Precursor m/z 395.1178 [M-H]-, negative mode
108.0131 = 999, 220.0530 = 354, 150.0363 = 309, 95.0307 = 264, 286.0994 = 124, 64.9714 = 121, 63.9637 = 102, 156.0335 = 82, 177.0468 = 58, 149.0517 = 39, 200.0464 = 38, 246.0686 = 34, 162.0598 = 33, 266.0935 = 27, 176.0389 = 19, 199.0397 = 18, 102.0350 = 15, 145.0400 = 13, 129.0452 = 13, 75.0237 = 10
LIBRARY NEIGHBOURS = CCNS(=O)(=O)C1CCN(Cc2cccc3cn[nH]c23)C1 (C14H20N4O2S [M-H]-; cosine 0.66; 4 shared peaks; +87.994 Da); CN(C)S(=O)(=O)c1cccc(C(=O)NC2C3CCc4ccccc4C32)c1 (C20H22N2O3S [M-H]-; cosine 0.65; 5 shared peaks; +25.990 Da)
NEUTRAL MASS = 396.1268
CANDIDATE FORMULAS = C18H22F2N4S2 (-0.8 ppm), C17H21FN4O4S (-4.2 ppm), C15H28Cl2F2O5 (-7.8 ppm), C22H18F2N2O3 (-8.8 ppm); 168 CHNOPSFCl formulas within 10 ppm
FORMULA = C17H21FN4O4S
FRAGMENTS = 286.0994 C15H13FN3O2-, 220.0530 C10H7FN3O2-, 177.0468 C9H6FN2O-, 149.0517 C8H6FN2-, 108.0131 C2H6NO2S-, 95.0307 C6H4F-, 64.9714 HO2S-, 63.9637 O2S-
SMILES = CN(C)S(=O)(=O)C1CCCN(C(=O)c2nn(-c3ccccc3F)cc2O)C1
INSTRUMENT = Bruker timsTOF Pro 2
COLLISION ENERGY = 40 eV
CCS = 191.1
